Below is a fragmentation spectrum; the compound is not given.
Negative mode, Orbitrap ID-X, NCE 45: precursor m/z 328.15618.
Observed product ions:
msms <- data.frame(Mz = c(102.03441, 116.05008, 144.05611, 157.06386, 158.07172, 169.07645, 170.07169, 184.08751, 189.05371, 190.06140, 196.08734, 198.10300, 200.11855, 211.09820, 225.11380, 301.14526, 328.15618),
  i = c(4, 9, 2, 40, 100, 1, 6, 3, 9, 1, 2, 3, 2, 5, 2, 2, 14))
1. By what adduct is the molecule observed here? [M-H]-
2. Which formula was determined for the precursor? C20H18N5-
3. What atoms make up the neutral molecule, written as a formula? C20H19N5
4. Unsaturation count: 14
5. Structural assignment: N#Cc1ccc(CN2CCCC2c2nc(-c3ccccc3)n[nH]2)cc1
